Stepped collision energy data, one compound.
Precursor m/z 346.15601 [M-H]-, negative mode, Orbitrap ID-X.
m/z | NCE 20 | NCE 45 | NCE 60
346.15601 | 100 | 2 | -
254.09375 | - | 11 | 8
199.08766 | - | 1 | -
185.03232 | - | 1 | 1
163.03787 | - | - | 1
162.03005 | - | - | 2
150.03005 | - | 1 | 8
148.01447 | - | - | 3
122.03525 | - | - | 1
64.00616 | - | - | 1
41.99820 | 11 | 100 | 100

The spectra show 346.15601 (C21H20N3O2-) as the strongest signal at low energy, with 41.99820 (CNO-) taking its place at high energy.
{"formula": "C21H21N3O2", "smiles": "Cc1ccccc1C1NC(=O)NC2=C1C(=O)N(CCc1ccccc1)C2"}
